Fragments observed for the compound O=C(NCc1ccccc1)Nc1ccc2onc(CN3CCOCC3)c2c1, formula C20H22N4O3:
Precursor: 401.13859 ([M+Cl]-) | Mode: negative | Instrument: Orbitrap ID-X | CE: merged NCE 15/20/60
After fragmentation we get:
132.03209/0.363; 221.07146/0.112; 265.08554/0.198; 365.16117/0.242 = C20H21N4O3-; 401.13797/1.000
